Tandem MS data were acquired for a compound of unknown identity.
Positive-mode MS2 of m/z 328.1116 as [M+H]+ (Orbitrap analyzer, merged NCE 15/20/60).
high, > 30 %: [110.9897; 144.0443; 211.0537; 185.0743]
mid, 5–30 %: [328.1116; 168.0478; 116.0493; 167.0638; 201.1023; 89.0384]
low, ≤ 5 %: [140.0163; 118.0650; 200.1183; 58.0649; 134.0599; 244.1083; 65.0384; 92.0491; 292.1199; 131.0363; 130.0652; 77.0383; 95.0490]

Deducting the [M+H]+ adduct from the precursor gives 328.1116 - 1.0073 = 327.1043 Da.
Within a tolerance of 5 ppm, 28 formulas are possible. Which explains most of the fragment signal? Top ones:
C8H19FN7O2PS +0.2 ppm, 96%
C9H19ClFN7OS -0.3 ppm, 72%
C17H17N3O2S +0.5 ppm, 100%
C14H18FN3O3S -3.0 ppm, 100%
Fragment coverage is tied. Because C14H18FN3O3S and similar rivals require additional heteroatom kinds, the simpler C17H17N3O2S is chosen (+0.5 ppm; RDBE 11).
Assign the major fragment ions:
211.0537 C9H11N2O2S+, loss of C8H7N
201.1023 C12H13N2O+, loss of C5H5NOS
185.0743 C8H13N2OS+, loss of C9H5NO
168.0478 C8H10NOS+, loss of C9H8N2O
167.0638 C8H11N2S+, loss of C9H7NO2
144.0443 C9H6NO+, loss of C8H12N2OS
140.0163 C6H6NOS+, loss of C11H12N2O
116.0493 C8H6N+, loss of C9H12N2O2S
110.9897 C5H3OS+, loss of C12H15N3O
Product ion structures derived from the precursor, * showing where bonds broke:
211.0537 *C(=O)NCCCNC(=O)c1cccs1
201.1023 *CCCNC(=O)c1cc2ccccc2[nH]1
185.0743 *NCCCNC(=O)c1cccs1
168.0478 *CCCNC(=O)c1cccs1
Spectrum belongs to N-{3-[(thiophen-2-ylcarbonyl)amino]propyl}-1H-indole-2-carboxamide (C17H17N3O2S); structure given as c1csc(C(=O)NCCCNC(=O)c2cc3ccccc3[nH]2)c1.
Chemical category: Indoles and derivatives / Indolecarboxylic acids and derivatives
